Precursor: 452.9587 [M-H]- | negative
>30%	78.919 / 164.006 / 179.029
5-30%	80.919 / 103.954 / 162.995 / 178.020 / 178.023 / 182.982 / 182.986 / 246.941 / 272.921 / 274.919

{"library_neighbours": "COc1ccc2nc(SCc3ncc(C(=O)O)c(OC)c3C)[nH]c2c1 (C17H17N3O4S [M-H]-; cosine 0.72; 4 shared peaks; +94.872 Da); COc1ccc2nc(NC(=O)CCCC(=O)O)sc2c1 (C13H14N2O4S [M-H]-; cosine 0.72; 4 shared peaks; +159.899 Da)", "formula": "C17H15BrN2O4S2", "fragments": "272.921 C9H6BrO3S-; 179.029 C8H7N2OS-; 78.919 Br-", "smiles": "c1(NC(=O)CS(=O)(=O)Cc2cccc(Br)c2)nc2ccc(OC)cc2s1", "instrument": "Bruker timsTOF Pro 2", "collision_energy": "40 eV", "ccs": "197.9"}
